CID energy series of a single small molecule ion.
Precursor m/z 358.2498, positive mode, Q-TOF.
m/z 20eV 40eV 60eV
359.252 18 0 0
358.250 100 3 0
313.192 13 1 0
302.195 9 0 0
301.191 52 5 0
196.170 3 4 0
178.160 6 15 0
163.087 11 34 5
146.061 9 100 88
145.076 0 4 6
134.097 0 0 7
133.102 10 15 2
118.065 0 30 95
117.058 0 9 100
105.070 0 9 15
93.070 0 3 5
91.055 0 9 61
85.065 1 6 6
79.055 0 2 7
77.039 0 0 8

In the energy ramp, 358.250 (C21H32N3O2+) starts as the base peak and 117.058 (C8H7N+) ends as it.
{"adduct": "[M+H]+", "formula": "C21H31N3O2", "smiles": "C(C)N1CC2(CC(O)C(NC(=O)c3cccnc3C3CC3)C2)C1C(C)C"}
